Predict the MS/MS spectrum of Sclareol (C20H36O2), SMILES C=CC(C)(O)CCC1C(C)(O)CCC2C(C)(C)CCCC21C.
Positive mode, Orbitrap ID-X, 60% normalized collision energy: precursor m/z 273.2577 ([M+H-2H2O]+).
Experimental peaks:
121.1010,419 <C9H13+> | 107.0853,1000 <C8H11+> | 95.0853,643 <C7H11+> | 93.0696,818 <C7H9+> | 81.0696,885 <C6H9+>
69.0696,889 <C5H9+> | 67.0540,404 <C5H7+> | 55.0541,558 <C4H7+>
